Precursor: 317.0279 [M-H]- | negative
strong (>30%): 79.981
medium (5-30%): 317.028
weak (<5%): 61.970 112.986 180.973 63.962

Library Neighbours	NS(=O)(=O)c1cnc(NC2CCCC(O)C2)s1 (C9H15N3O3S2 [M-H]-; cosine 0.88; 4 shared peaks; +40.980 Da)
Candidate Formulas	C11H12ClFN4O2S (-0.6 ppm), C13H11N4O2PS (+3.6 ppm), C12H4F6N4 (+3.7 ppm), C10H11ClN4O6 (-4.8 ppm); 46 CHNOPSFCl formulas within 5 ppm
Formula	C11H12ClFN4O2S
Smiles	NS(=O)(=O)CCc1cn(Cc2ccc(F)c(Cl)c2)nn1
Name	2-{1-[(3-chloro-4-fluorophenyl)methyl]-1H-1,2,3-triazol-4-yl}ethane-1-sulfonamide
Instrument	Orbitrap ID-X
Collision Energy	NCE 15%
